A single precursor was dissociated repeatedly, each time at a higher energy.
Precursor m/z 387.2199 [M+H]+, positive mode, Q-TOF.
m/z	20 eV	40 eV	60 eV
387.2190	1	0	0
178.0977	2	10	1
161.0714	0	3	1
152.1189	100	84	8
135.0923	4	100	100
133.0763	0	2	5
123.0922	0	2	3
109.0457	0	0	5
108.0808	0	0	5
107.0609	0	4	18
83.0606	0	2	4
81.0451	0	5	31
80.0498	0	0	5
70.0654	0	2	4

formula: C21H27FN4O2
smiles: c1(C2(CNC(=O)N3CCCCC3c3cc[nH]n3)CCOCC2)ccc(F)cc1
